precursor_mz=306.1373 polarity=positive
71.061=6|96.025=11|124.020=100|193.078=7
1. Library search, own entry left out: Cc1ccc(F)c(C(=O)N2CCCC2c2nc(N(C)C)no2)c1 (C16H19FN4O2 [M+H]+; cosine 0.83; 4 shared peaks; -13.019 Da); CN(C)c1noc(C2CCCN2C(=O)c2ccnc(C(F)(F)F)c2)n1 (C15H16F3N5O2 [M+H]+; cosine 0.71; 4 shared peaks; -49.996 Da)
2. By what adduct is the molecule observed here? [M+H]+
3. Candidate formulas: C14H16FN5O2 (+4.0 ppm), C9H17ClFN9 (+6.8 ppm), C9H14F3N9 (-7.9 ppm), C13H20FNO6 (+8.4 ppm), C12H24N3O2PS (-8.7 ppm); 31 CHNOPSFCl formulas within 10 ppm
4. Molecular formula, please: C14H16FN5O2
5. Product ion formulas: 193.078 C10H10FN2O+, 124.020 C6H3FNO+, 96.025 C5H3FN+
6. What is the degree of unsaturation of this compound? 9
7. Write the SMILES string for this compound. CN(C)c1noc(C2CCCN2C(=O)c2ccncc2F)n1
8. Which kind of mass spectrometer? Bruker timsTOF Pro 2
9. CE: 40 eV
10. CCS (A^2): 169.1
